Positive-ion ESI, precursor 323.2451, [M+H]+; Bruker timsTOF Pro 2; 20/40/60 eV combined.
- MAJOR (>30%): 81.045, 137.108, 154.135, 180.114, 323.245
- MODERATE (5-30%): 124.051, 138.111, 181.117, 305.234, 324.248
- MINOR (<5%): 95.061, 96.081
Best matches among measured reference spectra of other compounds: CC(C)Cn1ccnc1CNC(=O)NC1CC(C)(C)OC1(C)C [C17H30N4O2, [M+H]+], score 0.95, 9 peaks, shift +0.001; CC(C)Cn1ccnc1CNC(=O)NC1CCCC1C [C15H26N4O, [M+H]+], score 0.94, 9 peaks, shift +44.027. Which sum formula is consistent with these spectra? C17H30N4O2. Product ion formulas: 305.234 C17H29N4O+; 180.114 C9H14N3O+; 154.135 C8H16N3+; 137.108 C8H13N2+; 124.051 C5H6N3O+; 96.081 C6H10N+; 95.061 C5H7N2+; 81.045 C4H5N2+. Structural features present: alcohol, urea, imidazole. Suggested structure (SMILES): CC(C)Cn1ccnc1CNC(=O)NCC1(O)CCCCCC1.
